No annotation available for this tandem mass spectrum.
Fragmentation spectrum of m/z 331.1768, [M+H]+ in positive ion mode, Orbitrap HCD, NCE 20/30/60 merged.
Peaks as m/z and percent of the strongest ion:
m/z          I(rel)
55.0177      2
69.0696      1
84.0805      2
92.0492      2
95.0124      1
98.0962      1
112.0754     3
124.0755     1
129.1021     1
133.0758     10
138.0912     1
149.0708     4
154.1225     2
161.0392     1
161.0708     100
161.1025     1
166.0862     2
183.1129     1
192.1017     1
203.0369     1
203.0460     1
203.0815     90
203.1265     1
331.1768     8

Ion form [M+H]+; neutral M computed as 331.1768 - 1.0073 = 330.1695.
20 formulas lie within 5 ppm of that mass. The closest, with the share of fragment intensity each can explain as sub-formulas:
C17H22N4O3 +1.0 ppm, 99%
C10H22N10OS -1.1 ppm, 57%
C12H23ClN8O +3.6 ppm, 52%
C11H23N8O2P +4.1 ppm, 59%
Most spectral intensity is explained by C17H22N4O3; it sits at +1.0 ppm with RDBE 9.
The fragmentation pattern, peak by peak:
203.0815 C11H11N2O2+, loss of C6H12N2O
161.0708 C9H9N2O+, loss of C8H14N2O2
149.0708 C8H9N2O+, loss of C9H14N2O2
133.0758 C8H9N2+, loss of C9H14N2O3
112.0754 C6H10NO+, loss of C11H13N3O2
Structure: Cn1c(=O)n(CCC(=O)N2CCCC(C(N)=O)C2)c2ccccc21 (C17H22N4O3).
